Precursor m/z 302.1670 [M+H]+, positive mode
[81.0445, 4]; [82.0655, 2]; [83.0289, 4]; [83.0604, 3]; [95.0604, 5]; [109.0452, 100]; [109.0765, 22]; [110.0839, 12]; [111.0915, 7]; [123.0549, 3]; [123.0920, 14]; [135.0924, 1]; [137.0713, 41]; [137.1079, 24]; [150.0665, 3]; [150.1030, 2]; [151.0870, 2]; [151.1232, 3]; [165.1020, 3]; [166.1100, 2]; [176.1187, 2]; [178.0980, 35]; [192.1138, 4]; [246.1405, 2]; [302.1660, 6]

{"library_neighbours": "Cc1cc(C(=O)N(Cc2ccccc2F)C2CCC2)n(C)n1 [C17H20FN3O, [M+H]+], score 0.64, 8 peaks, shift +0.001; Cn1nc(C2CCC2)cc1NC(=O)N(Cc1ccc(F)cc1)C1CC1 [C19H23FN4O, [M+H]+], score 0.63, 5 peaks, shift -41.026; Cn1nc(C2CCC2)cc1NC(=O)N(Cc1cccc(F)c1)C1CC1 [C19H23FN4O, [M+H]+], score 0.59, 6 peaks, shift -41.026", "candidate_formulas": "C17H20FN3O (+2.3 ppm), C7H18F3N9O (+3.6 ppm), C10H17F2N9 (+7.4 ppm), C12H23N5O2S (+8.2 ppm); 20 CHNOPSFCl formulas within 10 ppm", "formula": "C17H20FN3O", "fragments": "192.1138 C10H14N3O+; 178.0980 C9H12N3O+; 137.0713 C7H9N2O+; 111.0915 C6H11N2+; 110.0839 C6H10N2+; 109.0765 C6H9N2+; 109.0452 C7H6F+; 95.0604 C5H7N2+", "smiles": "CCc1cc(C(=O)N(Cc2cccc(F)c2)C2CC2)n(C)n1", "name": "N-cyclopropyl-3-ethyl-N-[(3-fluorophenyl)methyl]-1-methyl-1H-pyrazole-5-carboxamide", "instrument": "Bruker timsTOF Pro 2", "collision_energy": "40 eV", "ccs": "173.3"}
